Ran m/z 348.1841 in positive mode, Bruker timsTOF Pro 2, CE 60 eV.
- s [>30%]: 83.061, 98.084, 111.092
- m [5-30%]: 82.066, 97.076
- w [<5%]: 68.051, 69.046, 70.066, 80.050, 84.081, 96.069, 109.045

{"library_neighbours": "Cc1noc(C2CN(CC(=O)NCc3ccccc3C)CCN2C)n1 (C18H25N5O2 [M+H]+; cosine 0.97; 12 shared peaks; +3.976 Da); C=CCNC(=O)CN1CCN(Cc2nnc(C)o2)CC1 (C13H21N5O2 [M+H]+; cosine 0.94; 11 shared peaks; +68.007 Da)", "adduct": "[M+H]+", "candidate_formulas": "C17H22FN5O2 (+3.1 ppm), C14H26ClF4N3 (+4.9 ppm), C11H27ClFN5O4 (+9.4 ppm); 38 CHNOPSFCl formulas within 10 ppm", "formula": "C17H22FN5O2", "rdbe": "9", "groups": "amide, tertiary amine, benzene ring, piperazine, aryl fluoride", "smiles": "Cc1noc(C2CN(CC(=O)NCc3ccccc3F)CCN2C)n1"}
